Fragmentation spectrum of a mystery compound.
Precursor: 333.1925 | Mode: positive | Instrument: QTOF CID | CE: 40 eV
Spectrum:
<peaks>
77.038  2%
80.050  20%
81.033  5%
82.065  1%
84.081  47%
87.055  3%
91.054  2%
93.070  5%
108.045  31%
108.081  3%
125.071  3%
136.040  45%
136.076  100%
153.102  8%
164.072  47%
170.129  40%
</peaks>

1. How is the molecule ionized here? [M+H]+
2. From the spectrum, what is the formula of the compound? C17H24N4O3
3. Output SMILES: C(=O)(Cc1cccc(OCC)n1)N1CCC(N2CCNC2=O)CC1
